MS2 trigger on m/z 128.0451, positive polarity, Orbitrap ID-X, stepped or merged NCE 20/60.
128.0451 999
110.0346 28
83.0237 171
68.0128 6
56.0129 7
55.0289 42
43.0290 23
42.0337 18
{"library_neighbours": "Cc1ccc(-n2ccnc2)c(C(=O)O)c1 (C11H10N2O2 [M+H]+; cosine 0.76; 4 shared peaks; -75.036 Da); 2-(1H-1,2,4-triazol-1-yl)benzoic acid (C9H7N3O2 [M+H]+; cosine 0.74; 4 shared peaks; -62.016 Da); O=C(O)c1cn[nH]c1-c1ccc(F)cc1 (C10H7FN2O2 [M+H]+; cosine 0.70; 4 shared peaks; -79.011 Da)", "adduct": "[M+H]+", "neutral_mass": "127.0382", "formula": "C4H5N3O2", "groups": "carboxylic acid", "smiles": "C(=O)(O)c1ncn(C)n1", "name": "1-Methyl-1H-1,2,4-triazole-3-carboxylic acid"}
